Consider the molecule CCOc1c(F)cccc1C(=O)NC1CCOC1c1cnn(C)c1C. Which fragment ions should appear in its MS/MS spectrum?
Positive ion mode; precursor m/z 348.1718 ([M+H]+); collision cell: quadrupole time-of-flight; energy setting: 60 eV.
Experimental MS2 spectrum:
139.020|999 (C7H4FO2+);83.029|384 (C5H4F+);111.024|244 (C6H4FO+);91.054|88 (C7H7+);109.045|68 (C7H6F+);149.040|58 (C9H6FO+);109.077|45;125.071|21 (C6H9N2O+)
Collision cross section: 183.3
